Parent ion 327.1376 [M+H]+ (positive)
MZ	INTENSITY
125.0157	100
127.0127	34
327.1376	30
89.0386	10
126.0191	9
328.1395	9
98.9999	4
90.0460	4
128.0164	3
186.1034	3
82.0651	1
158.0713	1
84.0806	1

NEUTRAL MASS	326.1298
FORMULA	C18H19ClN4
PRECURSOR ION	C18H20ClN4+
FRAGMENTS	125.0157 C7H6Cl+, 90.0460 C7H6+, 89.0386 C7H5+
DIAGNOSTIC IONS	125.0157 = chlorobenzyl
SMILES	N#Cc1ccc(NC2CCN(Cc3ccc(Cl)cc3)CC2)nc1
INSTRUMENT	Bruker timsTOF Pro 2
COLLISION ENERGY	stepped 20/40/60 eV
CCS	189.2
